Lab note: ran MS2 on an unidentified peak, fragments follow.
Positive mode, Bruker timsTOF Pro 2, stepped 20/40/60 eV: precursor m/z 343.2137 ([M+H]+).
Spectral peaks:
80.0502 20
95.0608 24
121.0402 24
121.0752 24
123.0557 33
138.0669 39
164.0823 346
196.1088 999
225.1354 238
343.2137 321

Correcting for [M+H]+, the parent compound comes out at 343.2137 - 1.0073 = 342.2064 Da.
Mass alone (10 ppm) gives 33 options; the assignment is C19H26N4O2, error +2.5 ppm, RDBE 9.
The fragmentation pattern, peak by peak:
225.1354 C10H17N4O2+, loss of C9H10
196.1088 C9H14N3O2+, loss of C10H13N
164.0823 C8H10N3O+, loss of C11H17NO
138.0669 C6H8N3O+, loss of C13H19NO
123.0557 C6H7N2O+, loss of C13H20N2O
Product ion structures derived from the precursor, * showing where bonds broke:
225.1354 *CN(*)C(=O)Nc1c(C)nn(CCOC)c1C
196.1088 *C(=O)Nc1c(C)nn(CCOC)c1C
164.0823 *CCn1nc(C)c(NC(*)=O)c1C
138.0669 *C(=O)Nc1c(C)nn(*)c1C
Pretty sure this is N-[1-(2-methoxyethyl)-3,5-dimethyl-1H-pyrazol-4-yl]-3-methyl-2-phenylazetidine-1-carboxamide, C19H26N4O2, SMILES COCCn1nc(C)c(NC(=O)N2CC(C)C2c2ccccc2)c1C.
